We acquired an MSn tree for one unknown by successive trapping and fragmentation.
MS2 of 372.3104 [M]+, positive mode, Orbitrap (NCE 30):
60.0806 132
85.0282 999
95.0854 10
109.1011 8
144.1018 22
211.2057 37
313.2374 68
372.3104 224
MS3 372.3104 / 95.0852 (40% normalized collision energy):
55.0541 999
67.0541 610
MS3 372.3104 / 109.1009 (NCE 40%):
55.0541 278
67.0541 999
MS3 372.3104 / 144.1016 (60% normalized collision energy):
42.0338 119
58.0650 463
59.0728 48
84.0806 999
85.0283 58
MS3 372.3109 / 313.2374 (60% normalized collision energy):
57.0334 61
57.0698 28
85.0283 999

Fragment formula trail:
C21H42NO4+, minus C14H31NO4 gives C7H11+
C21H42NO4+, minus C13H29NO4 gives C8H13+
C21H42NO4+, minus C14H28O2 gives C7H14NO2+
C21H42NO4+, minus C3H9N gives C18H33O4+
State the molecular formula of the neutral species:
C21H42NO4+
So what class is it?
Quaternary ammonium salts
Which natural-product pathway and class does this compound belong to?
Fatty acids / Fatty esters / Fatty acyl carnitines
Top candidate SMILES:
CCCCCCCCCCCCCC(=O)OC(CC(=O)O)C[N+](C)(C)C
State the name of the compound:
Tetradecanoylcarnitine
